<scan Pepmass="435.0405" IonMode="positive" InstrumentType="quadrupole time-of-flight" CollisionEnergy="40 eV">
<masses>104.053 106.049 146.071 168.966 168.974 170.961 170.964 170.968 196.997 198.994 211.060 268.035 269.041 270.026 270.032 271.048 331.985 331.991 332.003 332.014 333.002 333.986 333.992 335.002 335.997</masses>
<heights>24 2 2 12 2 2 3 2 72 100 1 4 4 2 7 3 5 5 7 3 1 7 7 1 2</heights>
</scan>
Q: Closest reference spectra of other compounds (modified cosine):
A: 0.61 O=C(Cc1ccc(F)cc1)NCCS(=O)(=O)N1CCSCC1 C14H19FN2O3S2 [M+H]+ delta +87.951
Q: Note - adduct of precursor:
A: [M+H]+
Q: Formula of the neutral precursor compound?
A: C16H23BrN2O3S2
Q: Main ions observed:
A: 196.997 C9H10Br+; 104.053 C4H10NS+
Q: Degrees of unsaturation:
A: 6
Q: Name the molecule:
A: 2-(3-bromophenyl)-2-methyl-N-[2-(thiomorpholine-4-sulfonyl)ethyl]propanamide
Q: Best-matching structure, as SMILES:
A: CC(C)(C(=O)NCCS(=O)(=O)N1CCSCC1)c1cccc(Br)c1
